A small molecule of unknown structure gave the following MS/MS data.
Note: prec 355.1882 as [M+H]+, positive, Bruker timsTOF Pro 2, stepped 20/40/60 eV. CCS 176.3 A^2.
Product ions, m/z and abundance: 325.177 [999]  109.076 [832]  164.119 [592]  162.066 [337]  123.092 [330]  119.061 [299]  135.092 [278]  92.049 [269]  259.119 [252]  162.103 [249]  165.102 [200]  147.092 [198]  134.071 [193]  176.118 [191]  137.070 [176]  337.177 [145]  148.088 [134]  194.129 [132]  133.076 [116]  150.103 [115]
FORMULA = C18H22N6O2
SMILES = Cc1ccnc(-c2noc(CNC3CCOC3c3cnn(C)c3C)n2)c1
